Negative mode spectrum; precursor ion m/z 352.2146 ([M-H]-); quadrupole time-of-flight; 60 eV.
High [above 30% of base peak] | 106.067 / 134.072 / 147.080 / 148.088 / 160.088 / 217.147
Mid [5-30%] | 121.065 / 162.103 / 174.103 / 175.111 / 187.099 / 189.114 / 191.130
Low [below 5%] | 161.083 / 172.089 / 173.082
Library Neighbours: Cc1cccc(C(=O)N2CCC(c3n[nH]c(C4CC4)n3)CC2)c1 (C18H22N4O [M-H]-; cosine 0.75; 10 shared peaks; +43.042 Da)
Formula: C20H27N5O
Fragments: 217.147 C12H17N4-, 148.088 C8H10N3-, 147.080 C10H11O-, 134.072 C7H8N3-, 106.067 C7H8N-
Groups: amide, tertiary amine, benzene ring, piperidine
Smiles: CC(C(=O)N(C)c1ccccc1)N1CCC(c2n[nH]c(C3CC3)n2)CC1
